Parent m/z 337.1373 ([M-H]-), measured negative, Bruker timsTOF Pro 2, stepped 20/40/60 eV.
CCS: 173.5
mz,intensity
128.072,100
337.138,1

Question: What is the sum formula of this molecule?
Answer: C17H20F2N2O3
Question: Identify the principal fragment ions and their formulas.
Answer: 128.072 C6H10NO2-
Question: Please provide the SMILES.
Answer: O=C(O)C1CCN(C(=O)NCC2(c3ccc(F)cc3F)CC2)CC1
